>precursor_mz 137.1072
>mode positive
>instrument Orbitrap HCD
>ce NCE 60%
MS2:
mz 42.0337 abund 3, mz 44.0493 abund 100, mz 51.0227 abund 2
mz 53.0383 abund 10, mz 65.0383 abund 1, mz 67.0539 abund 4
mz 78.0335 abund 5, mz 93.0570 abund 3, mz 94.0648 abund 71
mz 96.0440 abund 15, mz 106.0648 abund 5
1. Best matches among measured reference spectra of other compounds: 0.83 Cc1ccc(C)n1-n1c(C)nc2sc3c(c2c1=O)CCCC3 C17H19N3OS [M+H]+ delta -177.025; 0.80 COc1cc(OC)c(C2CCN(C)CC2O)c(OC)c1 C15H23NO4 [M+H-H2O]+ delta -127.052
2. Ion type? [M+H]+
3. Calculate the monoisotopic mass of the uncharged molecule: 136.1000
4. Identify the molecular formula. C8H12N2
5. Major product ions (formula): 106.0648 C7H8N+, 94.0648 C6H8N+, 78.0335 C5H4N+, 44.0493 C2H6N+
6. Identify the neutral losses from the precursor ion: CH5N (methylamine) to 106.0648
7. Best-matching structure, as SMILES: N(C)CCc1ccccn1
8. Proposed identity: betahistine
9. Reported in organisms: Caenorhabditis elegans
